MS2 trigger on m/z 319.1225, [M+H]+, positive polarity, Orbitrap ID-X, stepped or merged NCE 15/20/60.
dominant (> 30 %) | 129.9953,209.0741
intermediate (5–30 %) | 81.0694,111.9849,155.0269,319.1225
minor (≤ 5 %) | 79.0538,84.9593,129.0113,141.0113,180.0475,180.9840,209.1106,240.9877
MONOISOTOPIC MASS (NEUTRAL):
318.1150
m/z 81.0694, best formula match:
C6H9+
Which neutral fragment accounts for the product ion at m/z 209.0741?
C5H6N2O
Empirical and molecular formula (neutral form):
C15H18N4O2S
functional_groups:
amide; piperidine; thiazole; pyrimidine
Putative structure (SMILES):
Cc1cnc(OCC2CCCN(C(=O)c3cscn3)C2)nc1
